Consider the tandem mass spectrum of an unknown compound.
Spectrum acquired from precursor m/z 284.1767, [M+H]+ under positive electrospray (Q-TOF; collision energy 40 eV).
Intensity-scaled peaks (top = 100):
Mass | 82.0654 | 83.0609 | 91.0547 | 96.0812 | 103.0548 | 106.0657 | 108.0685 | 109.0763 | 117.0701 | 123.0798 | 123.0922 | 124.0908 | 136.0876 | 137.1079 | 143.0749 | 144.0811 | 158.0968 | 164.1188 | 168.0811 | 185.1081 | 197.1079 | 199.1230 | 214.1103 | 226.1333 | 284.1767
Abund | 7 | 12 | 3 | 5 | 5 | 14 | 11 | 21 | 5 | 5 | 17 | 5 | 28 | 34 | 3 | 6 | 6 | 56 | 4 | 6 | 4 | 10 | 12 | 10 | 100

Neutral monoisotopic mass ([M+H]+): 284.1767 - 1.0073 = 283.1694 Da
14 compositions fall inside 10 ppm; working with C17H21N3O (+3.4 ppm; RDBE 9).
Fragments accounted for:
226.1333 C14H16N3+, loss of C3H6O
164.1188 C9H14N3+, loss of C8H8O
136.0876 C7H10N3+, loss of C10H12O
109.0763 C6H9N2+, loss of C11H13NO
108.0685 C6H8N2+, loss of C11H14NO
106.0657 C7H8N+, loss of C10H14N2O
82.0654 C5H8N+, loss of C12H14N2O
Parts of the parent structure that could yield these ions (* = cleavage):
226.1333 *C(CN(*)c1cc(C)nc(C)n1)c1ccccc1
164.1188 *C(C)CN(*)c1cc(C)nc(C)n1
109.0763 *c1cc(C)nc(C)n1
108.0685 *c1cc(C)nc(C)n1
These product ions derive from Cc1cc(N2CC(C)OC(c3ccccc3)C2)nc(C)n1, molecular formula C17H21N3O.
